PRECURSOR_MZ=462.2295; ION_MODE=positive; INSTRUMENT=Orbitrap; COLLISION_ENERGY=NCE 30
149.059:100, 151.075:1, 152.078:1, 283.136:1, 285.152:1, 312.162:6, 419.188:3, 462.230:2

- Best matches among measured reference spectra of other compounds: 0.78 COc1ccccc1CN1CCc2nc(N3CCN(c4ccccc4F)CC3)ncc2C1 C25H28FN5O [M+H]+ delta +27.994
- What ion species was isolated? [M+H]+
- How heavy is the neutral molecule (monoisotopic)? 461.2227
- What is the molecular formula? C26H28FN5O2
- Which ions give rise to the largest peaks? 312.162 C17H19FN5+; 149.059 C9H9O2+
- Identify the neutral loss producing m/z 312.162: C9H10O2
- What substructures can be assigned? tertiary amine; aniline nitrogen; benzene ring; piperazine; pyrimidine; aryl fluoride
- SMILES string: Fc1ccccc1N1CCN(c2ncc3c(n2)CCN(Cc2ccc4c(c2)OCCO4)C3)CC1
